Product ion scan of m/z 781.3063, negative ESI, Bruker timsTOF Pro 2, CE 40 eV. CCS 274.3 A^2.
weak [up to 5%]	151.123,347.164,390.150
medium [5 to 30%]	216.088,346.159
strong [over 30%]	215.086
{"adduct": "[2M-H]-", "formula": "C19H25N3O4S", "fragments": "215.086 C9H15N2O2S-", "smiles": "Cc1nn(CC(C)C)c(C)c1S(=O)(=O)N1CCC(C(=O)O)c2ccccc21"}
